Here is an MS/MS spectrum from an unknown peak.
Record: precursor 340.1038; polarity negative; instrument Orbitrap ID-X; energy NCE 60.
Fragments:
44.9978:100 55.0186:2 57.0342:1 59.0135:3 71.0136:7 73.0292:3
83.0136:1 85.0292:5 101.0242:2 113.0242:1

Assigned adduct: [M+HCOO]-. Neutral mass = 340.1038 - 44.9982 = 295.1056 Da.
formula_candidates=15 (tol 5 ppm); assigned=C14H17NO6; error=0.0 ppm; rdbe=7
Interpreting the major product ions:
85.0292 C4H5O2-, loss of C11H13NO6
71.0136 C3H3O2-, loss of C12H15NO6
44.9978 CHO2-, loss of C14H17NO6
Substructures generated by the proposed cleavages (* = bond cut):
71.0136 *C(O)C(*)CO
The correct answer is Prulaurasin, C14H17NO6, SMILES N#CC(OC1OC(CO)C(O)C(O)C1O)c1ccccc1.
NP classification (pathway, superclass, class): Amino acids and Peptides / Amino acid glycosides
